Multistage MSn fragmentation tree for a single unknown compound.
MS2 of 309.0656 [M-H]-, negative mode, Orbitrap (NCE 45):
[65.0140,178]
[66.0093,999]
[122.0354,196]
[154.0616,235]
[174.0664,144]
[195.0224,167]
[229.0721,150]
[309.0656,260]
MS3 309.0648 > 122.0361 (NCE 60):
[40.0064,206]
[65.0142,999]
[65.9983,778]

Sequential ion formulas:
C12H13N4O4S- -(C7H9NO3S)-> C5H4N3O-
Composition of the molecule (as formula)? C12H14N4O4S. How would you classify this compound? Benzene and substituted derivatives / Benzenesulfonamides. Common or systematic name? sulfadimethoxine. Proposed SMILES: COc1cc(NS(=O)(=O)c2ccc(N)cc2)nc(OC)n1.
